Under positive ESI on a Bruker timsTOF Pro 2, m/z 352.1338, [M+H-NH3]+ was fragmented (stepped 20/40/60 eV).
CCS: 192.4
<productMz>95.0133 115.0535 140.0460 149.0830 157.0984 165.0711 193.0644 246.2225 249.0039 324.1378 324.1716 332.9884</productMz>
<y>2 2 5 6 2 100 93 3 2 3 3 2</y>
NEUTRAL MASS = 368.1525
FORMULA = C24H20N2O2
FRAGMENTS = 324.1378 C23H18NO+, 193.0644 C14H9O+, 165.0711 C13H9+, 149.0830 C9H11NO+
SMILES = NC(=O)C1Cc2ccccc2CN1C(=O)c1ccc2c(c1)-c1ccccc1C2
